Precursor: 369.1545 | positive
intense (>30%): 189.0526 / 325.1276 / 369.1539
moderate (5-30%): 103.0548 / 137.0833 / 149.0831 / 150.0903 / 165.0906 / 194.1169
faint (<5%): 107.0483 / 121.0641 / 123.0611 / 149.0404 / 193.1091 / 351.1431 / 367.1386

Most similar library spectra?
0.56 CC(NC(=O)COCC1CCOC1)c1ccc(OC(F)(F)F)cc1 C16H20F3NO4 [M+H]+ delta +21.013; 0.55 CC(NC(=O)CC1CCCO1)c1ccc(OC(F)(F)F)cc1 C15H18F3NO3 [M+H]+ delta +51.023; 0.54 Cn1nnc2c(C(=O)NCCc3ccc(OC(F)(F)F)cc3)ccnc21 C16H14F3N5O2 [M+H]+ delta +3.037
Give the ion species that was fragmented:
[M+H]+
Calc. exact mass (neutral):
368.1460
Q: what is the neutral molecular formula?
C17H19F3N4O2
Product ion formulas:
325.1276 C15H16F3N4O+, 189.0526 C9H8F3O+, 121.0641 C8H9O+
Any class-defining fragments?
107.0483 = hydroxybenzyl
Substructure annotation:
benzene ring, morpholine, pyrimidine, trifluoromethyl
Molecular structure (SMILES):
FC(F)(F)Oc1ccc(CCNc2ccnc(N3CCOCC3)n2)cc1
Instrument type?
Bruker timsTOF Pro 2
Energy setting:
40 eV
Collision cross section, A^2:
176.3
